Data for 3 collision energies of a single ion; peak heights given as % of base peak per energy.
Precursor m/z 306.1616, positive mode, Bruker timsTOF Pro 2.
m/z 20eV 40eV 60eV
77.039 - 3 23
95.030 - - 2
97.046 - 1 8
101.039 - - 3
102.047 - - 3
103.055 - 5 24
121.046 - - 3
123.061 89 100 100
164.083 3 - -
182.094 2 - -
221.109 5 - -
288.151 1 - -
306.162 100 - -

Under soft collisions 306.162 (C16H21FN3O2+) leads; under hard collisions 123.061 (C8H8F+) leads.
1. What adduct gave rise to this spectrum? [M+H]+
2. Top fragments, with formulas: 123.061 C8H8F+
3. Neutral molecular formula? C16H20FN3O2
4. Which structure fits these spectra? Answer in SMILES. c1(CN2CC(O)C(Oc3cnn(C)c3)C2)ccc(F)c(C)c1
